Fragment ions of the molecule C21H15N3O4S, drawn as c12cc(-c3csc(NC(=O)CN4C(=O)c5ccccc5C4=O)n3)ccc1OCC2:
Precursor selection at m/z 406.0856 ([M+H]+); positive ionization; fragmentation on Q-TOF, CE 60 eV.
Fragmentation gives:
mass,Int.,annotation
77.0395,0.07,C6H5+
105.0343,0.08,C7H5O+
130.0291,0.05,C8H4NO+
133.0289,0.27,C8H5O2+
133.0655,0.05,
134.0238,0.05,
144.0576,0.09,
149.0426,0.07,
160.0398,1.00,C9H6NO2+
177.0376,0.13,
192.0483,0.07,
219.0593,0.21,C11H11N2OS+
